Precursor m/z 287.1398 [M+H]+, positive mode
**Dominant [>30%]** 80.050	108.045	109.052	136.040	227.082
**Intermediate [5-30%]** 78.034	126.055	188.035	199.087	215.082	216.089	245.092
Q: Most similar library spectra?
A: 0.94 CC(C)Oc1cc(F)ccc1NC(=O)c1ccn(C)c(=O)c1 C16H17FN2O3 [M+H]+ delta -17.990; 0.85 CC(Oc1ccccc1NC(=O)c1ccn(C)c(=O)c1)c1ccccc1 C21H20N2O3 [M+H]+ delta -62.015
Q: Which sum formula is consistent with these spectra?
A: C16H18N2O3
Q: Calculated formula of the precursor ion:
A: C16H19N2O3+
Q: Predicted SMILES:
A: CC(C)Oc1ccccc1NC(=O)c1ccn(C)c(=O)c1
Q: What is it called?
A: 1-methyl-2-oxo-N-[2-(propan-2-yloxy)phenyl]-1,2-dihydropyridine-4-carboxamide
Q: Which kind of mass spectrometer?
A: Bruker timsTOF Pro 2
Q: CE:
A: 40 eV
Q: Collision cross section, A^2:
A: 171.9
